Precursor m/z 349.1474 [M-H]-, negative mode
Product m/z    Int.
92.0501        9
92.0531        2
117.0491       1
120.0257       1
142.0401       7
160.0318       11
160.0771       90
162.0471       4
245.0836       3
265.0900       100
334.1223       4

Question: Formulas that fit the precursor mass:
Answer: C20H19FN4O (+1.1 ppm), C13H27N4O3PS (+1.5 ppm), C19H24ClFN2O (-4.1 ppm), C9H25ClF2N8S (-9.3 ppm); 63 CHNOPSFCl formulas within 10 ppm
Question: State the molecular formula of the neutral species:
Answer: C20H19FN4O
Question: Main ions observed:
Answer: 265.0900 C15H10FN4-, 160.0771 C10H10NO-, 160.0318 C8H3FN3-, 142.0401 C8H4N3-, 92.0501 C6H6N-
Question: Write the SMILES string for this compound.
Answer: CC(Nc1ncnc2c(F)cccc12)c1ccc(NC(=O)C2CC2)cc1
Question: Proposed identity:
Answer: N-(4-{1-[(8-fluoroquinazolin-4-yl)amino]ethyl}phenyl)cyclopropanecarboxamide
Question: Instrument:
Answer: Bruker timsTOF Pro 2
Question: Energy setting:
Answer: 40 eV
Question: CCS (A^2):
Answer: 192.7
